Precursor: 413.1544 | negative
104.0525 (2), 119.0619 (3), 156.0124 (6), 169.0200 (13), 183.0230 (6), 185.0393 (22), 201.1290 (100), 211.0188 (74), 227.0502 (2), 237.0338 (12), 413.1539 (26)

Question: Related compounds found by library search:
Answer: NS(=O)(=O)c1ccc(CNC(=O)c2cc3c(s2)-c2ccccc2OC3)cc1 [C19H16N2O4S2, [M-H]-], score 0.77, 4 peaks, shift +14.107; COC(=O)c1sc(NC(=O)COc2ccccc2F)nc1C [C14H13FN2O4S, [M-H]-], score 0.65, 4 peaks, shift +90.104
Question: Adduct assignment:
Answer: [M-H]-
Question: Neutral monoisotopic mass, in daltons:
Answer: 414.1613
Question: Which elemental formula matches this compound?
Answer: C22H26N2O4S
Question: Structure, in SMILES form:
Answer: CC(C)c1ccc2c(c1)C1(CCO2)CC1C(=O)NCc1ccc(S(N)(=O)=O)cc1
Question: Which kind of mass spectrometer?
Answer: Bruker timsTOF Pro 2
Question: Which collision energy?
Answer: 40 eV
Question: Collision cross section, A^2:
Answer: 211.8
